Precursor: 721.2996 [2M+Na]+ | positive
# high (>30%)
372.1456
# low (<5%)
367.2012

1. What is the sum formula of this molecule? C18H24ClN3O2
2. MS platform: Bruker timsTOF Pro 2
3. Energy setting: 60 eV
4. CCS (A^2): 260.2
